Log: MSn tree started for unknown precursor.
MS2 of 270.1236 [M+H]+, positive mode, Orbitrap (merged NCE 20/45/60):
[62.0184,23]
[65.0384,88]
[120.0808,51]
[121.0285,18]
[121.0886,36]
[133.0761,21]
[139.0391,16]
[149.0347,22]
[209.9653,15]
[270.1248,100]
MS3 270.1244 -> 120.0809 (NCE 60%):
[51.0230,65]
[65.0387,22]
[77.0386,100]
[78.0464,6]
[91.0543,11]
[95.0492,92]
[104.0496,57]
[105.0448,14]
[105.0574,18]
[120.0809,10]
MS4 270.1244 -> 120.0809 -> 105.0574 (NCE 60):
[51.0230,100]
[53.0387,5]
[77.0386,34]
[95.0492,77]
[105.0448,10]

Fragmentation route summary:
C15H16N3O2+ -(C7H6N2O2)-> C8H10N+ -(CH3)-> C7H7N+
formula	C15H15N3O2
smiles	CN(C)c1ccc(N=Nc2ccc(C(=O)O)cc2)cc1
